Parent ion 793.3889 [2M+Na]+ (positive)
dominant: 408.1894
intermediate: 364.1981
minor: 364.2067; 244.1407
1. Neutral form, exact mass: 385.2002
2. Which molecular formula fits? C21H27N3O4
3. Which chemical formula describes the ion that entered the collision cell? C42H54N6NaO8+
4. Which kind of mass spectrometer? Bruker timsTOF Pro 2
5. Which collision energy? 40 eV
6. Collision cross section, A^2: 272.1
